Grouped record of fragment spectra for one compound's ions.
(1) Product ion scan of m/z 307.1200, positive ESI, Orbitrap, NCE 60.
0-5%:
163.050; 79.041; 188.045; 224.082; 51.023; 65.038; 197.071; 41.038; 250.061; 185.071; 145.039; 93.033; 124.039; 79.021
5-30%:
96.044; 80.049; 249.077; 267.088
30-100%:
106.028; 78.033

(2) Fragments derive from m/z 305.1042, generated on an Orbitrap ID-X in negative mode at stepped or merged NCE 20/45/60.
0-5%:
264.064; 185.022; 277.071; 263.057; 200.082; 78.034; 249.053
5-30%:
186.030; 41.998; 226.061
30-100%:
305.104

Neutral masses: 306.1127 from 307.1200 as [M+H]+; 306.1115 from 305.1042 as [M-H]-.
- Composition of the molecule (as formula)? C17H14N4O2
- Annotate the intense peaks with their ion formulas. from the [M+H]+ precursor, 267.088 C14H11N4O2+, 249.077 C14H9N4O+, 106.028 C6H4NO+, 80.049 C5H6N+, 78.033 C5H4N+
- Write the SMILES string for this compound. O=C(Nc1ccc2ncn(C3CC3)c(=O)c2c1)c1cccnc1
